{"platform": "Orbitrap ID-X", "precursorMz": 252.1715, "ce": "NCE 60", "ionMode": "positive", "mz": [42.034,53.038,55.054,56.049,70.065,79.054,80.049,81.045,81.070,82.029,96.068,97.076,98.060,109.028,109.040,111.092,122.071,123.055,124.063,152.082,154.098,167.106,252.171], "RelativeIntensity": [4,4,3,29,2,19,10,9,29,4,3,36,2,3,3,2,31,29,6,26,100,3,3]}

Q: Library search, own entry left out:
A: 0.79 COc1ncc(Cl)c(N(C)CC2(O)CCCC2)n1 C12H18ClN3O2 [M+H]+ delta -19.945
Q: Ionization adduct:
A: [M+H]+
Q: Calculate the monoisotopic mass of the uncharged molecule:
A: 251.1634
Q: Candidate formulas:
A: C10H22FN3O3 (-1.2 ppm), C11H26NO3P (-3.2 ppm), C13H21N3O2 (+3.4 ppm), C12H26ClNO2 (-3.9 ppm)
Q: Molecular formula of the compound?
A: C13H21N3O2
Q: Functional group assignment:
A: alcohol; methoxy; pyrimidine
Q: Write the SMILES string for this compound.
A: COc1nc(C)cc(N(C)CC2(O)CCCC2)n1
